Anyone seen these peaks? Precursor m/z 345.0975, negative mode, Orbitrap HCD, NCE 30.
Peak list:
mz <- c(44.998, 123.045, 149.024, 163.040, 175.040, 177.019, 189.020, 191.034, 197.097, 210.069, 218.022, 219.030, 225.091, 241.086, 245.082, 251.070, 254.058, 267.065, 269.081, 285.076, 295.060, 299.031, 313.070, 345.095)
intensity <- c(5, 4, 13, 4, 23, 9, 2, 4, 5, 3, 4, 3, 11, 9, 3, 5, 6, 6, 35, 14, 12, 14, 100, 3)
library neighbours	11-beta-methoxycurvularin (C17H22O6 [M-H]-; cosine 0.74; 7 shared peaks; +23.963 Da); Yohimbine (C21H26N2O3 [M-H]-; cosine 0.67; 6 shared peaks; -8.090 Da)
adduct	[M-H]-
formula	C18H18O7
rdbe	10
smiles	COCc1c(O)cc(C)cc1Oc1c(C)c2c(c(O)c1O)C(=O)OC2
